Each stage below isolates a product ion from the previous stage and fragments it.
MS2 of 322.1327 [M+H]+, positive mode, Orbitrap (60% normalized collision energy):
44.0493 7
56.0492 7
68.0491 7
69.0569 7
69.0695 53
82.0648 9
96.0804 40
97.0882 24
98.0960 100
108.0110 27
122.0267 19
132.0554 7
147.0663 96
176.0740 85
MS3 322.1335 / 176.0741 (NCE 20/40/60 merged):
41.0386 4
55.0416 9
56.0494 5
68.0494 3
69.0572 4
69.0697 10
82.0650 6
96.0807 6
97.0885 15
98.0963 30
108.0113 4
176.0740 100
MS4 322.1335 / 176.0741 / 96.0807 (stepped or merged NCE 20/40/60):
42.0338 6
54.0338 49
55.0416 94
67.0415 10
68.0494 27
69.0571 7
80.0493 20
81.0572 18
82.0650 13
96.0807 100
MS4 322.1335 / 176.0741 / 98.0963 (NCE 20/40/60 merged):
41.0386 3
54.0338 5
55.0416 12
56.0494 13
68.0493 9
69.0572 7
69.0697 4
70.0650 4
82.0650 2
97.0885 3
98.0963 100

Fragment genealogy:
C14H20N5O2S+, minus C7H6N4 gives C7H14NO2S+, minus CH4O2S gives C6H10N+
C14H20N5O2S+, minus C7H6N4 gives C7H14NO2S+, minus CH2O2S gives C6H12N+
Identify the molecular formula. C14H19N5O2S. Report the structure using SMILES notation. CS(=O)(=O)N1CCC(CNc2ncnc3cnccc23)CC1.
